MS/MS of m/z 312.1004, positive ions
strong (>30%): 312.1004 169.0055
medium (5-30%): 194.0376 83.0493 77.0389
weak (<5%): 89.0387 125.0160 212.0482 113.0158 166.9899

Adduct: [M+H]+
Candidate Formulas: C14H18FN3S2 (+1.6 ppm), C15H18ClNO4 (+2.2 ppm), C21H13NO2 (-4.8 ppm); 49 CHNOPSFCl formulas within 10 ppm
Formula: C15H18ClNO4
Fragments: 194.0376 C10H9ClNO+, 169.0055 C8H6ClO2+, 89.0387 C7H5+, 83.0493 C5H7O+, 77.0389 C6H5+
Groups: carboxylic acid, tertiary amine, benzene ring, morpholine, aryl chloride
Smiles: C(=O)(O)c1cccc(Cl)c1CN1CCOCC12CCOC2
Instrument: Bruker timsTOF Pro 2
Collision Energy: stepped 20/40/60 eV
Ccs: 163.2
